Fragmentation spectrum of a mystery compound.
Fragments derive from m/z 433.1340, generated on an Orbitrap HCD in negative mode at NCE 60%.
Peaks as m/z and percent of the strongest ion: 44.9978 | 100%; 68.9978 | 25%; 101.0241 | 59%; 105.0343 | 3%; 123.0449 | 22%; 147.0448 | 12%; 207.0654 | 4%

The [M+HCOO]- assignment implies a neutral mass of 433.1340 - 44.9982 = 388.1358 Da.
Considering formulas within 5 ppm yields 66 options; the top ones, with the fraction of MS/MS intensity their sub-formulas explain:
C16H19F3N4O4 -0.1 ppm, 100%
C14H16N10O4 +0.5 ppm, 100%
C17H24O10 -3.0 ppm, 100%
Tied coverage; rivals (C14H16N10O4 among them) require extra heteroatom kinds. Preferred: C17H24O10, -3.0 ppm, RDBE 6.
Key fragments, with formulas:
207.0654 C11H11O4-, loss of C7H14O8
147.0448 C9H7O2-, loss of C9H18O10
123.0449 C7H7O2-, loss of C11H18O10
105.0343 C7H5O-, loss of C11H20O11
101.0241 C4H5O3-, loss of C14H20O9
68.9978 C3HO2-, loss of C15H24O10
44.9978 CHO2-, loss of C17H24O10
Annotation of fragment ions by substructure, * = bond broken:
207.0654 *C1OC=C(C(=O)OC)C2CC=C(CO)C12
147.0448 *C1=COC(*)C2C(CO)=CCC12
101.0241 *OC=C(*)C(=O)OC
Identify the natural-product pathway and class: Terpenoids; Monoterpenoids; Iridoids monoterpenoids
Has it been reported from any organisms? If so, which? Gardenia jasminoides, Rehmannia glutinosa, Lippia alba, Eucommia ulmoides and 5 more
Verdict: Geniposide, formula C17H24O10, SMILES COC(=O)C1=COC(OC2OC(CO)C(O)C(O)C2O)C2C(CO)=CCC12.
